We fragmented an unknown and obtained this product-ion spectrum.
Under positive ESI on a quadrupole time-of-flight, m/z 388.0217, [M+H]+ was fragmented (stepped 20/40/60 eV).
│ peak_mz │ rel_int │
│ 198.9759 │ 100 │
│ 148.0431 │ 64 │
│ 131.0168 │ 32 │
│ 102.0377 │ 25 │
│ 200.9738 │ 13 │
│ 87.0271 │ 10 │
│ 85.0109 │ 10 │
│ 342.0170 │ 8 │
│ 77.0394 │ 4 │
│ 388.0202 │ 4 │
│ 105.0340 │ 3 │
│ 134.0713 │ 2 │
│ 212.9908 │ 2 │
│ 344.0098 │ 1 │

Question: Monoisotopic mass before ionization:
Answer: 387.0140
Question: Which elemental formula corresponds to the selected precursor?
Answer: C15H19BrNO4S+
Question: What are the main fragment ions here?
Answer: 342.0170 C14H17BrNO2S+, 198.9759 C8H8BrO+, 148.0431 C5H10NO2S+, 131.0168 C5H7O2S+, 102.0377 C4H8NS+, 87.0271 C4H7S+, 85.0109 C4H5S+, 77.0394 C6H5+
Question: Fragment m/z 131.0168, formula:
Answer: C5H7O2S+
Question: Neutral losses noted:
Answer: CH2O2 (formic acid (or H2O + CO)) to 342.0170
Question: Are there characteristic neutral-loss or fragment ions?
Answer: 77.0394 = phenyl
Question: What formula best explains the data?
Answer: C15H18BrNO4S
Question: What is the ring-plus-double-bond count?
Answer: 7
Question: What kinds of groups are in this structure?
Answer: carboxylic acid, amide, methoxy, thioether, benzene ring, aryl bromide
Question: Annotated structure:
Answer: COc1ccc(CCC(=O)NC2(C(=O)O)CCSC2)cc1Br
Question: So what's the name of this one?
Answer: 3-[3-(3-bromo-4-methoxyphenyl)propanamido]thiolane-3-carboxylic acid
